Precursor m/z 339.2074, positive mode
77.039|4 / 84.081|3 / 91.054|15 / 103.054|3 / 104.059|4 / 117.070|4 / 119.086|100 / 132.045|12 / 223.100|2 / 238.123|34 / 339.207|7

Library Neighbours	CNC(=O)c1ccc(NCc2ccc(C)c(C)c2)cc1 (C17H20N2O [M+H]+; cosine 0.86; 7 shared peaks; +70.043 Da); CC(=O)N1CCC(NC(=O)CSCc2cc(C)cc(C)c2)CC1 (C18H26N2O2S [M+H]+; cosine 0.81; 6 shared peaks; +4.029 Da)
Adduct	[M+H]+
Neutral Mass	338.1994
Formula	C21H26N2O2
Fragments	238.123 C16H16NO+; 132.045 C8H6NO+; 119.086 C9H11+; 117.070 C9H9+; 103.054 C8H7+; 91.054 C7H7+; 77.039 C6H5+
Smiles	Cc1ccc(C)c(CNc2ccccc2C(=O)N2CCCC(O)C2)c1
Instrument	Bruker timsTOF Pro 2
Collision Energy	stepped 20/40/60 eV
Ccs	180.4
